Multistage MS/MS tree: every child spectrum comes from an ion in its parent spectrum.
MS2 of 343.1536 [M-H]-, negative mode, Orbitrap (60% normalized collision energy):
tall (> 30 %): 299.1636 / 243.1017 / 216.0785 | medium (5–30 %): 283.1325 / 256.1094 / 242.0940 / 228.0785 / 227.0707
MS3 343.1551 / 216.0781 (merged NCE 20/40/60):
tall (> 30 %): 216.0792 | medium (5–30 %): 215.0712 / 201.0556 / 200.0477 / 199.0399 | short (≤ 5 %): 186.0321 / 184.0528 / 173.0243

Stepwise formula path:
C20H23O5-, minus C7H11O2 gives C13H12O3-
Elemental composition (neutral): C20H24O5. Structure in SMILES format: CC(C)c1cc2c(c(O)c1O)C13CCCC(C)(C)C1C(OC3=O)C2=O. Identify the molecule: Galdosol.
